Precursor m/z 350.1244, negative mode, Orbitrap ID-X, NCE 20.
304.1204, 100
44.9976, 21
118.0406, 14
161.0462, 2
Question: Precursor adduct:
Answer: [M+HCOO]-
Question: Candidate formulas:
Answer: C7H21F2N7S2 (-2.0 ppm), C13H20FNO6 (-4.2 ppm), C17H15N5O (-4.8 ppm); 17 CHNOPSFCl formulas within 5 ppm
Question: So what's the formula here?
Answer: C17H15N5O
Question: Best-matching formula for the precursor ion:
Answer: C18H16N5O3-
Question: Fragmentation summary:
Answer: 304.1204 C17H14N5O-; 118.0406 C6H4N3-
Question: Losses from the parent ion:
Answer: CH2O2 (formic acid from the adduct) to 304.1204
Question: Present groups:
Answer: amide, benzene ring, indole, imidazole
Question: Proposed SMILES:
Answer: O=C(NCCc1c[nH]c2ccccc12)c1ccc2nccn2n1
